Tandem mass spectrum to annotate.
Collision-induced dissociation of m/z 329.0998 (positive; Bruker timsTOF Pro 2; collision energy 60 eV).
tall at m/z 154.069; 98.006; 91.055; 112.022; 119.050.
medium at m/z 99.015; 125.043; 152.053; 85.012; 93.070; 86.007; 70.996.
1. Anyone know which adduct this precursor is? [M+H]+
2. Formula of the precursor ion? C14H21N2O3S2+
3. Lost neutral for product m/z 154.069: C6H9NO3S
4. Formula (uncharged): C14H20N2O3S2
5. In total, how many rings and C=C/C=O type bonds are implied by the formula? 6
6. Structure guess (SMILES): O=C(NC1CCS(=O)(=O)CC1)c1scnc1C1CCCC1
